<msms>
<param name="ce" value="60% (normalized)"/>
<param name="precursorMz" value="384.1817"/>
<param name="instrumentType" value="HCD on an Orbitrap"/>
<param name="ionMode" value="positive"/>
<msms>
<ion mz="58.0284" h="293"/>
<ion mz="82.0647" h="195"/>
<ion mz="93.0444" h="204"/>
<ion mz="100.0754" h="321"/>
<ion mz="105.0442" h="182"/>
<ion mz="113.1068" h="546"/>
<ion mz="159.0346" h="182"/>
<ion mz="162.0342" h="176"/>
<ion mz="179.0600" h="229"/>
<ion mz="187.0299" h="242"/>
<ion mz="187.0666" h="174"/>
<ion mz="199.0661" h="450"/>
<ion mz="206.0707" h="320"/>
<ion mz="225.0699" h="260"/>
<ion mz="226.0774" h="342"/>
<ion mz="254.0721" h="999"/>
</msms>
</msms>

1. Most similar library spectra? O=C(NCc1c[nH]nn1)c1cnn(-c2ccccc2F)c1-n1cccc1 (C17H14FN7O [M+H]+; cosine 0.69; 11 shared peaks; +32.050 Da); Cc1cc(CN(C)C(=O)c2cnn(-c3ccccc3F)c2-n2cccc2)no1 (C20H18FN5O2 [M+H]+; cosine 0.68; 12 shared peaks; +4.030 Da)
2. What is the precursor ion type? [M+H]+
3. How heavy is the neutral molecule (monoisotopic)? 383.1758
4. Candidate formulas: C17H28F3NO3S (+0.6 ppm), C20H30FNOS2 (-2.2 ppm), C12H23F6N5O2 (-3.1 ppm), C20H22FN5O2 (-3.5 ppm), C14H30ClN5O3S (-3.6 ppm); 32 CHNOPSFCl formulas within 5 ppm
5. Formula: C20H22FN5O2
6. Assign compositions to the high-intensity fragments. 254.0721 C14H9FN3O+, 226.0774 C13H9FN3+, 206.0707 C13H8N3+, 113.1068 C6H13N2+, 100.0754 C5H10NO+
7. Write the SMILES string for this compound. CNC(=O)CCCN(C)C(=O)c1cnn(-c2ccccc2F)c1-n1cccc1
